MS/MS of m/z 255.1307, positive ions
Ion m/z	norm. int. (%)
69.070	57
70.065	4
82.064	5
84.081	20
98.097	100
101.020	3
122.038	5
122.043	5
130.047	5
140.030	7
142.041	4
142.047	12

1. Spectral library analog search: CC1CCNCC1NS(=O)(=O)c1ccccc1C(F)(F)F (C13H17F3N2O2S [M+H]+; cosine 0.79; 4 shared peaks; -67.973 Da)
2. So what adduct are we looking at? [M+H]+
3. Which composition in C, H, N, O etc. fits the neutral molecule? C13H16F2N2O
4. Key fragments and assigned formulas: 142.047 C7H6F2N+, 140.030 C7H4F2N+, 98.097 C6H12N+, 84.081 C5H10N+, 82.064 C5H8N+, 70.065 C4H8N+, 69.070 C5H9+
5. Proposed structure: NCC1CCN(C(=O)Cc2cccc(F)c2F)C1
6. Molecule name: 1-[3-(aminomethyl)pyrrolidin-1-yl]-2-(2,3-difluorophenyl)ethan-1-one
7. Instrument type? Bruker timsTOF Pro 2
8. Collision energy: 40 eV
9. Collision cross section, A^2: 162.4
